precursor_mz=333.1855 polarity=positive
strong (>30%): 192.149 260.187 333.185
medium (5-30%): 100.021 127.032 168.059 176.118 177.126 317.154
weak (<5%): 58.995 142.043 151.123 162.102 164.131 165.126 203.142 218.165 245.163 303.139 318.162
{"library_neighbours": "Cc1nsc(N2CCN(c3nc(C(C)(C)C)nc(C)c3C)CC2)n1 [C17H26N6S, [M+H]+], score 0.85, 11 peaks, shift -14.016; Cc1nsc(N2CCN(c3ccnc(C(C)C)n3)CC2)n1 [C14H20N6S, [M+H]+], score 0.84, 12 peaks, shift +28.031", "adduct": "[M+H]+", "neutral_mass": "332.1783", "candidate_formulas": "C16H24N6S (-0.3 ppm), C15H26ClFN4O (+0.9 ppm), C17H30Cl2N2 (-1.1 ppm), C23H24O2 (+1.8 ppm); 16 CHNOPSFCl formulas within 5 ppm", "formula": "C16H24N6S", "precursor_ion": "C16H25N6S+", "fragments": "192.149 C11H18N3+; 168.059 C7H10N3S+; 127.032 C5H7N2S+", "groups": "piperazine; pyrimidine", "smiles": "Cc1nc(N2CCN(c3nc(C)ns3)CC2)cc(C(C)(C)C)n1", "instrument": "Orbitrap ID-X", "collision_energy": "stepped or merged NCE 20/60"}
